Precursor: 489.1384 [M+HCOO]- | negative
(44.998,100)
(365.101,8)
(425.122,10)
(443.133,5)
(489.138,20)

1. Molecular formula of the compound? C24H25FO5S
2. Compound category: Carbohydrates and carbohydrate conjugates
3. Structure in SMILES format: Cc1ccc(C2OC(CO)C(O)C(O)C2O)cc1Cc1ccc(-c2ccc(F)cc2)s1
4. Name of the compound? Canagliflozin
5. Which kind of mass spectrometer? Orbitrap ID-X
6. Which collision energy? 15% (normalized)
